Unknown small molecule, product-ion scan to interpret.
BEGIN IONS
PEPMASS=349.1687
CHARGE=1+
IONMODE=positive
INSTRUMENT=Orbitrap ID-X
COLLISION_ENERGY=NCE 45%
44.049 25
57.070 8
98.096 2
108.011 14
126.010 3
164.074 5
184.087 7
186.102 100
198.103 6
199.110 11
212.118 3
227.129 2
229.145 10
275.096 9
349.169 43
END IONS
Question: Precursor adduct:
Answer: [M+H]+
Question: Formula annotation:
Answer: C17H24N4O2S
Question: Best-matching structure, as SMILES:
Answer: CCCCS(=O)(=O)NCCn1nc(-c2ccccn2)cc1C1CC1
